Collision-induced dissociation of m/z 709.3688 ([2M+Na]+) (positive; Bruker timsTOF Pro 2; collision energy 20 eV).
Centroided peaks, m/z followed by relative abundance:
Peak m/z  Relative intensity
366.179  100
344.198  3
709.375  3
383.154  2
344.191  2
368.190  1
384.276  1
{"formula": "C19H25N3O3", "fragments": "366.179 C19H25N3NaO3+", "rdbe": "9"}
